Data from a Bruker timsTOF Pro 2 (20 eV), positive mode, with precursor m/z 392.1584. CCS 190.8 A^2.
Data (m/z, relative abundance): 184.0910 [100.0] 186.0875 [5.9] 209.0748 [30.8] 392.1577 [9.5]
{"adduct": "[M+H]+", "formula": "C18H25N5OS2", "precursor_ion": "C18H26N5OS2+", "name": "N-(6-ethyl-4,5,6,7-tetrahydro-1,3-benzothiazol-2-yl)-4-(1,3-thiazol-2-yl)-1,4-diazepane-1-carboxamide", "smiles": "CCC1CCc2nc(NC(=O)N3CCCN(c4nccs4)CC3)sc2C1"}
